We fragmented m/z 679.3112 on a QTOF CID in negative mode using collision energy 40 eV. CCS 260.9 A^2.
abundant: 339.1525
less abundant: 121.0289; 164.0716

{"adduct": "[2M-H]-", "neutral_mass": "340.1598", "formula": "C17H22F2N2O3", "smiles": "c1cc2c(cc1O)OCCN(C(=O)NCC1CCCCC1(F)F)C2"}
